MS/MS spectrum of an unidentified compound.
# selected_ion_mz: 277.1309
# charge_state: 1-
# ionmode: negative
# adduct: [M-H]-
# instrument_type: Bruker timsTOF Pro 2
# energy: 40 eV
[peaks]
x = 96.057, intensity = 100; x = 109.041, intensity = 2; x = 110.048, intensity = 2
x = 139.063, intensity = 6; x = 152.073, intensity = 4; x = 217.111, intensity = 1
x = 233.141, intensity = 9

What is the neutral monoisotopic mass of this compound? 278.1379
Give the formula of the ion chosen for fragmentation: C13H17N4O3-
Peak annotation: 233.141 C12H17N4O-, 152.073 C8H10NO2-, 139.063 C5H7N4O-, 96.057 C4H6N3-
Ion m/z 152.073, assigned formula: C8H10NO2-
Which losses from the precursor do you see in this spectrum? CO2 (carbon dioxide) to 233.141
Candidate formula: C13H18N4O3
Double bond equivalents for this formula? 7
Functional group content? carboxylic acid, amide, pyrrolidine
Known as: rac-(3aR,6aS)-1-(1,5-dimethyl-1H-1,2,3-triazole-4-carbonyl)-octahydrocyclopenta[b]pyrrole-3a-carboxylic acid
Annotation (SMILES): Cc1c(C(=O)N2CCC3(C(=O)O)CCCC23)nnn1C
